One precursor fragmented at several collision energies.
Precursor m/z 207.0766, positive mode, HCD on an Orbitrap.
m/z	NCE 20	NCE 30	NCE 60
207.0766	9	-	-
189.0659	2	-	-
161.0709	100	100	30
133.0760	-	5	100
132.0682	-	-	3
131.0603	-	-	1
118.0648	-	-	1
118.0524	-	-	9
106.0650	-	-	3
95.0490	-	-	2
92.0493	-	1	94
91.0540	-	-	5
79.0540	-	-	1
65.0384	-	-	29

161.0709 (C9H9N2O+) rules the low-energy spectrum, and 133.0760 (C8H9N2+) rules the high-energy one.
Q: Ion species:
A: [M+H]+
Q: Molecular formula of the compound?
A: C10H10N2O3
Q: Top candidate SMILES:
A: Cn1c(=O)n(CC(=O)O)c2ccccc21
